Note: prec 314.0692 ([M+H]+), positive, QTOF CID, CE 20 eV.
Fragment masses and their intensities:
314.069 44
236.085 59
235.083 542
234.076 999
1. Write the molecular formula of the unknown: C14H16FNO2S2
2. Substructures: sulfone, benzene ring, thiazole, aryl fluoride
3. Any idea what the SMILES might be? Cc1sc(C(C)(C)S(C)(=O)=O)nc1-c1ccc(F)cc1
